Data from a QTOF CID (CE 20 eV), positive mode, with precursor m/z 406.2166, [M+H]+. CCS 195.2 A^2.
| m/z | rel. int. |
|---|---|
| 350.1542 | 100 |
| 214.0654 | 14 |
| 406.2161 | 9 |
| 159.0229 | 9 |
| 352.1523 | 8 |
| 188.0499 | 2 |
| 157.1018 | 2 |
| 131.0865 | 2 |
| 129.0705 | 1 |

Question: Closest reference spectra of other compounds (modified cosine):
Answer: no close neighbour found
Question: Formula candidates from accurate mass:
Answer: C16H34F3N3OS2 (-0.5 ppm), C21H31N3O3S (+1.8 ppm), C15H32N7O2PS (+4.3 ppm), C16H29F2N7OS (-7.2 ppm), C16H35ClF2N3O2P (-7.5 ppm); 77 CHNOPSFCl formulas within 10 ppm
Question: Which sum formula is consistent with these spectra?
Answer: C21H31N3O3S
Question: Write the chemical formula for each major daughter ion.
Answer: 350.1542 C17H24N3O3S+
Question: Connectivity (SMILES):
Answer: Cc1nn(C(C)(C)C)c(C)c1S(=O)(=O)N1CC(OCCCc2ccccc2)C1
